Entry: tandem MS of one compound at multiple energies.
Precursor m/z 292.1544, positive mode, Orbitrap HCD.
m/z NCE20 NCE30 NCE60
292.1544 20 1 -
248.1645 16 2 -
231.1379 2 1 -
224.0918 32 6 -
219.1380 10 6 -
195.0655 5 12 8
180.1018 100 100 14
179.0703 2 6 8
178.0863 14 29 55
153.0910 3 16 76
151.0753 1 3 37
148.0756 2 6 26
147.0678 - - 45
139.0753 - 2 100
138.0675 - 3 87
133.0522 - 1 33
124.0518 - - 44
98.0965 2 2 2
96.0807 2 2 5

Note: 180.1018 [C10H14NO2+] is the top peak at low CE, replaced by 139.0753 [C8H11O2+] once the energy is high.
Which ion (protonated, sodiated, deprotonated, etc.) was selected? [M+H]+
What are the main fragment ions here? 248.1645 C15H22NO2+; 224.0918 C11H14NO4+; 195.0655 C10H11O4+; 180.1018 C10H14NO2+; 178.0863 C10H12NO2+; 153.0910 C9H13O2+; 151.0753 C9H11O2+; 148.0756 C9H10NO+
Give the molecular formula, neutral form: C16H21NO4
Give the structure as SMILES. COc1cc(OC)cc(C(C(=O)O)N2CC=C(C)CC2)c1
